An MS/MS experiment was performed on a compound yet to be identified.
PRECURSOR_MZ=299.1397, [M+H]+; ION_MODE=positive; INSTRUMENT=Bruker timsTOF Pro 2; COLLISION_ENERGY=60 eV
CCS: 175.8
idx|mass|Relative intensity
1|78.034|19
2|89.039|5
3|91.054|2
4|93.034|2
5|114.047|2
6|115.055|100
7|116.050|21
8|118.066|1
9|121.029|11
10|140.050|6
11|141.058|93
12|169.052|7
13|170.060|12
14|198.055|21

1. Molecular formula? C17H18N2O3
2. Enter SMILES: c1ccncc1Oc1ccc(C(=O)N2CCCC2CO)cc1
